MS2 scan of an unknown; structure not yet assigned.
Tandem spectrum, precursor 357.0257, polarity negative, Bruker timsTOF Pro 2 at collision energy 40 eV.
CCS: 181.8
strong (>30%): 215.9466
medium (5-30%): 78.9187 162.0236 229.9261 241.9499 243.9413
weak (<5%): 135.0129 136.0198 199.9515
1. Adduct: [M-H]-
2. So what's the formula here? C14H16BrFN2O3
3. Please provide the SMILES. CC(C)C(C)NC(=O)Cn1c(=O)oc2cc(Br)c(F)cc21
